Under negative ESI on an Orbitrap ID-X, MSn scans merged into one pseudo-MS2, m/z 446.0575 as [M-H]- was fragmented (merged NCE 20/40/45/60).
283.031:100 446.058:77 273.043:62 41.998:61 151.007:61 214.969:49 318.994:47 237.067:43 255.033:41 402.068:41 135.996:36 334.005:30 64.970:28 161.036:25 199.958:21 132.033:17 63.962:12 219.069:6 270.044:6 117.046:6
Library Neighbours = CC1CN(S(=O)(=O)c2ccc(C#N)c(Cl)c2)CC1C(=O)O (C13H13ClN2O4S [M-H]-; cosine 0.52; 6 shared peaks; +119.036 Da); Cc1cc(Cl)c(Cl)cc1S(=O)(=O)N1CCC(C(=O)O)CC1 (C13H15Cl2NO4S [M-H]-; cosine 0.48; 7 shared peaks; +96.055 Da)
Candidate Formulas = C22H9N9OS (-0.7 ppm), C20H18ClN3O5S (-1.8 ppm), C20H15ClF5NO3 (-2.9 ppm), C13H18ClN9O3S2 (-3.3 ppm); 169 CHNOPSFCl formulas within 5 ppm
Formula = C20H18ClN3O5S
Precursor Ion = C20H17ClN3O5S-
Groups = carboxylic acid, sulfonamide, benzene ring, piperidine, aryl chloride
Smiles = O=C(O)C1CCN(S(=O)(=O)c2ccc(Cl)c(-c3nnc(-c4ccccc4)o3)c2)CC1
Name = 1-[4-CHLORO-3-(5-PHENYL-1,3,4-OXADIAZOL-2-YL)BENZENESULFONYL]PIPERIDINE-4-CARBOXYLIC ACID
